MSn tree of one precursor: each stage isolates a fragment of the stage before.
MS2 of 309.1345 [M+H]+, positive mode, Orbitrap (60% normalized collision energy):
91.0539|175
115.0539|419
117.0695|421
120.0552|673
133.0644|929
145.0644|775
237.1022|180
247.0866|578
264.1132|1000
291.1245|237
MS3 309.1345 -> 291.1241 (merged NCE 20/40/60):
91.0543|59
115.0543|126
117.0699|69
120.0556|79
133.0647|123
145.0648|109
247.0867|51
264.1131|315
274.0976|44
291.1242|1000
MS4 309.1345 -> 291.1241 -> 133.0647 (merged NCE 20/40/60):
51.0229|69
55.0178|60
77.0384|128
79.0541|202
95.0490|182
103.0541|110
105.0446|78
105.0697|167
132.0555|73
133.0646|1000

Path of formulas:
C17H17N4O2+ -(H2O)-> C17H15N4O+ -(C8H6N4)-> C9H9O+
Neutral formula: C17H16N4O2
What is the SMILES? OC(CNc1ncnc2ncccc12)c1ccc2c(c1)CCO2
